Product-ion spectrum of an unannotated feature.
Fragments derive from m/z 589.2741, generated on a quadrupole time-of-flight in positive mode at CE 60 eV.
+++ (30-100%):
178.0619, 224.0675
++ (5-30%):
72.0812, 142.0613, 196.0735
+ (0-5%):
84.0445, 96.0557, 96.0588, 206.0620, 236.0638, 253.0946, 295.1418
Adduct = [2M+H]+
Neutral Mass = 294.1328
Precursor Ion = C26H37N8O8+
Fragments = 196.0735 C8H10N3O3+; 178.0619 C8H8N3O2+; 142.0613 C5H8N3O2+; 72.0812 C4H10N+
Formula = C13H18N4O4
Rdbe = 7
Groups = carboxylic acid, amide, lactam, pyrazole
Smiles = CC(C)N1CC(C(=O)Nc2ccn(CC(=O)O)n2)CC1=O
Name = 2-{3-[5-oxo-1-(propan-2-yl)pyrrolidine-3-amido]-1H-pyrazol-1-yl}acetic acid
